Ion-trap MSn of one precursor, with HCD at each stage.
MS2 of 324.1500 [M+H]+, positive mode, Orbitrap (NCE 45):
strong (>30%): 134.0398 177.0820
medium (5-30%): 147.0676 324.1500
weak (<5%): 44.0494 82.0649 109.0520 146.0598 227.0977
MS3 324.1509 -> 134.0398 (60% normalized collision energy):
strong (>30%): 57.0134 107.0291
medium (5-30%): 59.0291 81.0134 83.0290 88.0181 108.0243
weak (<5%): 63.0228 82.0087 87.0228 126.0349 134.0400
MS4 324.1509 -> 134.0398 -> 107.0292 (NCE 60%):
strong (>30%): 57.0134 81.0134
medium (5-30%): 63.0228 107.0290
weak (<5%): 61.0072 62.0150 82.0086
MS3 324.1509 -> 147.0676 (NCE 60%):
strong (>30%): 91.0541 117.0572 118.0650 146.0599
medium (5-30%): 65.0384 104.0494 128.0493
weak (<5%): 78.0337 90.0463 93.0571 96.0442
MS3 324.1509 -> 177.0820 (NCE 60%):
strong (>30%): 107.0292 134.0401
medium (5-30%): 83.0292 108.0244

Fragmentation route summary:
C19H19FN3O+ -(C11H14N2O)-> C8H5FN+ -(CHN)-> C7H4F+
C19H19FN3O+ -(C10H10FN2)-> C9H9NO+
C19H19FN3O+ -(C9H9NO)-> C10H10FN2+
FORMULA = C19H18FN3O
SMILES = N#Cc1ccc(CN2CC3CC(C2)c2cccc(=O)n2C3)c(F)c1
